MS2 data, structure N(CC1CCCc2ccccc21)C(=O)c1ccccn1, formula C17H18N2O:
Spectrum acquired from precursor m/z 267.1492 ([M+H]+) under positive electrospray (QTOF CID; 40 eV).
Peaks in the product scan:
78.034	16
91.055	55
103.055	7
105.070	41
106.029	4
115.055	17
116.062	10
117.070	100
128.062	7
129.070	10
130.078	41
143.086	18
145.102	93
